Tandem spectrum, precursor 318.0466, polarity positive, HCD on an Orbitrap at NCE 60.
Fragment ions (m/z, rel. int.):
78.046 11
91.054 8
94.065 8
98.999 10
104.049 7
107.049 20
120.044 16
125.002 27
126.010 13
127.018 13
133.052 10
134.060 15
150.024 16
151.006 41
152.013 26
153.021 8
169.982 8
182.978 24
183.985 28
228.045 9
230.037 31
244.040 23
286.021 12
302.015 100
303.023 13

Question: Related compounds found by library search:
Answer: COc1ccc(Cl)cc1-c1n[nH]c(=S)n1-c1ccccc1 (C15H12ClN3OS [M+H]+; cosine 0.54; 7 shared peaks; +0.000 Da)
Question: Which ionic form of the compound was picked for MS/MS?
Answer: [M+H]+
Question: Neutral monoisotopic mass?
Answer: 317.0390
Question: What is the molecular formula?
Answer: C15H12ClN3OS
Question: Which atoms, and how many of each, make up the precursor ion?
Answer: C15H13ClN3OS+
Question: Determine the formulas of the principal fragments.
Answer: 303.023 C14H10ClN3OS+, 302.015 C14H9ClN3OS+, 286.021 C14H9ClN3S+, 107.049 C7H7O+, 91.054 C7H7+, 78.046 C6H6+
Question: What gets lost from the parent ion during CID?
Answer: CH3 (a methyl radical) to 303.023; CH4O (methanol) to 286.021
Question: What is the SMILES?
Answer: COc1ccccc1-c1n[nH]c(=S)n1-c1ccc(Cl)cc1
Question: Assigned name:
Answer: 4-(4-chlorophenyl)-5-(2-methoxyphenyl)-4H-1,2,4-triazole-3-thiol
